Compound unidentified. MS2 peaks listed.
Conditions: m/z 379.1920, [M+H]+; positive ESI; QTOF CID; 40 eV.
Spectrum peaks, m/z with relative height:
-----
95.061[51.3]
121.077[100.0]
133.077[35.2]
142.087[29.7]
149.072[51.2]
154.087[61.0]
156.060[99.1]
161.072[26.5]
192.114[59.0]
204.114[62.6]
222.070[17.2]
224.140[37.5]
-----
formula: C17H26N6O2S
smiles: CC(C)c1nsc(NCC2CC(=O)N(CCOC)C2c2cnn(C)c2)n1
